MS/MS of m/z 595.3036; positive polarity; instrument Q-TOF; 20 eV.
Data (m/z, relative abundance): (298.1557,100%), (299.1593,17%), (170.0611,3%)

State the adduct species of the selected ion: [2M+H]+. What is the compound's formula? C17H19N3O2. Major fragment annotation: 298.1557 C17H20N3O2+. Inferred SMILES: CC1NC(=O)CCC1NC(=O)c1ccc(C2(C#N)CC2)cc1.
